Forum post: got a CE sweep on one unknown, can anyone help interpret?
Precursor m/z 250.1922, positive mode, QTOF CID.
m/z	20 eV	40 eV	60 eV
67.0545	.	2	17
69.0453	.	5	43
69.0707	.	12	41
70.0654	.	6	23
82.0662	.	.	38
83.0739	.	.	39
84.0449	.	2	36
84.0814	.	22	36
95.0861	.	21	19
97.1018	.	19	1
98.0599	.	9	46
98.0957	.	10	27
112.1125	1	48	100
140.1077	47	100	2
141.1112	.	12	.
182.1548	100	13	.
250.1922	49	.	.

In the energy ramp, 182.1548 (C11H20NO+) starts as the base peak and 112.1125 (C7H14N+) ends as it.
- Ion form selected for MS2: [M+H]+
- Fragmentation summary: 182.1548 C11H20NO+; 140.1077 C8H14NO+; 112.1125 C7H14N+; 98.0957 C6H12N+; 98.0599 C5H8NO+; 97.1018 C7H13+; 95.0861 C7H11+; 84.0814 C5H10N+
- Anyone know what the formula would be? C14H23N3O
- Structure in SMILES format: CC(CC(=O)N1CCCCCCC1)n1ccnc1
